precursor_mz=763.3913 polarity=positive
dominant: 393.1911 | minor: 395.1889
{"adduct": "[2M+Na]+", "formula": "C20H26N4O3", "instrument": "Bruker timsTOF Pro 2", "collision_energy": "40 eV", "ccs": "274.0"}
